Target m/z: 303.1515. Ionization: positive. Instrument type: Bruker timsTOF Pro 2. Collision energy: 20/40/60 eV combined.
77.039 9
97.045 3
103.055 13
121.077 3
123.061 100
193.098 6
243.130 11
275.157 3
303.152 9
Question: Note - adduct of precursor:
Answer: [M+H]+
Question: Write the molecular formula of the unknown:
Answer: C17H19FN2O2
Question: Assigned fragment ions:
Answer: 243.130 C15H16FN2+; 123.061 C8H8F+; 77.039 C6H5+
Question: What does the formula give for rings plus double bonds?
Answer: 9
Question: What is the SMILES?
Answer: COCC(=O)Nc1cccc(NCc2cc(F)ccc2C)c1
